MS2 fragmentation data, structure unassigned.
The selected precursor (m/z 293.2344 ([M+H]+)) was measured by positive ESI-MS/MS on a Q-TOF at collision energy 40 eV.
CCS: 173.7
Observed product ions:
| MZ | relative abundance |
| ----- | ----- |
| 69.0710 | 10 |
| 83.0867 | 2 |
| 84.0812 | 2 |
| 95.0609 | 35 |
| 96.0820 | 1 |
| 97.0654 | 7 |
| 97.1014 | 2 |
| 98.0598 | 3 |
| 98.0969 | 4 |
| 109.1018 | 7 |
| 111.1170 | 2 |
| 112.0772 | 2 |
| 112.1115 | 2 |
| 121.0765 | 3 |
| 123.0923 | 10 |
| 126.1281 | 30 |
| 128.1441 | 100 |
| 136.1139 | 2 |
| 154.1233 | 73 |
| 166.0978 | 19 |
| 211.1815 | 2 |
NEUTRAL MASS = 292.2263
PRECURSOR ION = C16H29N4O+
FRAGMENTS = 154.1233 C9H16NO+, 128.1441 C8H18N+, 95.0609 C5H7N2+
FORMULA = C16H28N4O
RDBE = 5
GROUPS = urea, pyrazole
SMILES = Cc1[nH]ncc1CCCNC(=O)N1CC(C)CCCC1C
NAME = 2,6-dimethyl-N-[3-(5-methyl-1H-pyrazol-4-yl)propyl]azepane-1-carboxamide
